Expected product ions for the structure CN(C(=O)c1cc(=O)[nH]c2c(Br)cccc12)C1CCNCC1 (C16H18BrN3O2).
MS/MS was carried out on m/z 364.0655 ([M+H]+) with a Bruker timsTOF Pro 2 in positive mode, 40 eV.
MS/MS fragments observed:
82.0654:7[C5H8N+] 84.0809:100[C5H10N+] 202.0748:4[C11H10N2O2+] 221.9547:4[C9H5BrNO+] 251.9484:4 280.9922:18[C11H10BrN2O2+]
Collision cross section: 182.6
